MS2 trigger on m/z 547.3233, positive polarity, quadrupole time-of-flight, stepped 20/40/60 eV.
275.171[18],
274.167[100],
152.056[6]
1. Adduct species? [2M+H]+
2. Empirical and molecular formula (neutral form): C14H19N5O
3. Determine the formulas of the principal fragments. 274.167 C14H20N5O+, 152.056 C5H6N5O+
4. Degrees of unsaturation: 8
5. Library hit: 6-[({bicyclo[2.2.2]octan-2-yl}methyl)amino]-1H,4H,7H-pyrazolo[3,4-d]pyrimidin-4-one
6. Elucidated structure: O=c1nc(NCC2CC3CCC2CC3)[nH]c2[nH]ncc12
